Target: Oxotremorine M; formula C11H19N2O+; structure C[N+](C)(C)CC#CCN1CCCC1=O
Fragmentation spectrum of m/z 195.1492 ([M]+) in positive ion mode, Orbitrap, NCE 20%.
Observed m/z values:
strong (>30%): 136.0755
medium (5-30%): 108.0806 195.1495
